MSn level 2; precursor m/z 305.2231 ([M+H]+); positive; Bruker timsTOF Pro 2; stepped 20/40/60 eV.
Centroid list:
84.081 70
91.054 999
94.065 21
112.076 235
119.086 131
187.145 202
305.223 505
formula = C18H28N2O2
smiles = CCC(c1ccccc1)N1CCC(C(=O)NCCCO)CC1
